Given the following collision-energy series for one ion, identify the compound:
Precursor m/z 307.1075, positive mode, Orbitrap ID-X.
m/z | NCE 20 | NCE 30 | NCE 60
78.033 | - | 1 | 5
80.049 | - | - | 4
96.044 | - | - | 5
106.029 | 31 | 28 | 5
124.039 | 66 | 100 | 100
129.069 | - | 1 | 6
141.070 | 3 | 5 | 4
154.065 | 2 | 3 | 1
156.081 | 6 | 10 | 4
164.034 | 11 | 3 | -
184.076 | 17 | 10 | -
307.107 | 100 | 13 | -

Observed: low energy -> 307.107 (C18H15N2O3+) base peak; high energy -> 124.039 (C6H6NO2+) base peak.
1. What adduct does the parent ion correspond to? [M+H]+
2. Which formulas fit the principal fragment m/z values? 184.076 C12H10NO+, 164.034 C8H6NO3+, 124.039 C6H6NO2+, 106.029 C6H4NO+
3. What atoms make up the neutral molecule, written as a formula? C18H14N2O3
4. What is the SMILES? c1ccc2cc(NC(=O)COC(=O)c3cccnc3)ccc2c1
